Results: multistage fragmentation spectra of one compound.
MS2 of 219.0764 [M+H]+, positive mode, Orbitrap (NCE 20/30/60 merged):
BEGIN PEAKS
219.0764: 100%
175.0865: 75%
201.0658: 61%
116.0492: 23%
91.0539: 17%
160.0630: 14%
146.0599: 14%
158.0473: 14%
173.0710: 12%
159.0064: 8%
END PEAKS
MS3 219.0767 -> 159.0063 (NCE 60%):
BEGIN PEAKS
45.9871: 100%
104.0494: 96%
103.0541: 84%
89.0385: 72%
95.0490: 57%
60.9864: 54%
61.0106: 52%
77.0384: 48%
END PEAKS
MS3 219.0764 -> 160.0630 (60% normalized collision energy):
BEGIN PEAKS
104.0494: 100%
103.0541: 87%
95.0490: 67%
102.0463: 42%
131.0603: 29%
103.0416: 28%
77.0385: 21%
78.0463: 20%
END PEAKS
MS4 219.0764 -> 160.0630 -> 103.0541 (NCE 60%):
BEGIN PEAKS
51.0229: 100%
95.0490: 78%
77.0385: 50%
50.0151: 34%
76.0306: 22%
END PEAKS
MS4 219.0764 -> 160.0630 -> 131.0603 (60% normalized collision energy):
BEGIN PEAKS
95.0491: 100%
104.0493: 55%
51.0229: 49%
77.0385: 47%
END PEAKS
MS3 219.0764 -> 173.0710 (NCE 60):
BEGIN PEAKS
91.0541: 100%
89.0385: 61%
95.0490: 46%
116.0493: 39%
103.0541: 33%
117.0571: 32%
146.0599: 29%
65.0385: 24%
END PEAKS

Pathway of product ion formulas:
C11H11N2O3+ -(C2H3O2)-> C9H8N2O+ -(CHO)-> C8H7N2+
C11H11N2O3+ -(CH2O2)-> C10H9N2O+
formula	C11H10N2O3
smiles	Cn1nc(CC(=O)O)c2ccccc2c1=O
